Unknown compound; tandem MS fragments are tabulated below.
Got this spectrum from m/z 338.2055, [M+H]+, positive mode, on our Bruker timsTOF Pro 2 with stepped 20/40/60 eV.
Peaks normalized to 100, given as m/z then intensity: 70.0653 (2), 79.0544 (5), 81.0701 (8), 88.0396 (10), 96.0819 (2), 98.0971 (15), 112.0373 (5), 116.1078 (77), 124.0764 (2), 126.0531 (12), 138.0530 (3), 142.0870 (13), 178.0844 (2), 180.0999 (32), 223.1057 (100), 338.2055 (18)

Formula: C15H26F3N3O2. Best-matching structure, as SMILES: O=C(NCC1CCN(CC(F)(F)F)CC1)N1CCCC(CO)C1.
